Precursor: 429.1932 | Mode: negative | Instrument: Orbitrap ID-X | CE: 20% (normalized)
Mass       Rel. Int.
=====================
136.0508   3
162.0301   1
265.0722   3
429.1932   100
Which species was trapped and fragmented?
[M-H]-
Molecular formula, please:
C25H26N4O3
Candidate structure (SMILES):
CCCCCOc1ccc(C2Nc3ccccc3C(=O)N2NC(=O)c2ccncc2)cc1
What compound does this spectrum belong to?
N-(4-oxo-2-[4-(pentyloxy)phenyl]-1,4-dihydro-3(2H)-quinazolinyl)isonicotinamide
